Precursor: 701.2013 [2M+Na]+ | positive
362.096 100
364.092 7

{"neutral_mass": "339.1053", "formula": "C15H18FN3O3S", "rdbe": "8", "instrument": "Bruker timsTOF Pro 2", "collision_energy": "20 eV", "ccs": "251.9"}
